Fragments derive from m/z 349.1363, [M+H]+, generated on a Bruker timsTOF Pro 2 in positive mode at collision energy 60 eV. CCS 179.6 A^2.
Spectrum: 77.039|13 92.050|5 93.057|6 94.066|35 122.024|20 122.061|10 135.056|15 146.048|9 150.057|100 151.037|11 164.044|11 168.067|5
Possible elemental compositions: C18H18F2N2O3 (+1.4 ppm), C17H23ClF2O3 (-3.9 ppm), C24H16N2O (+7.9 ppm); 84 CHNOPSFCl formulas within 10 ppm. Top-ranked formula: C18H18F2N2O3. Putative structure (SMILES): O=C(c1coc(C2CCC2)n1)N1CC(O)CC1c1cc(F)ccc1F.
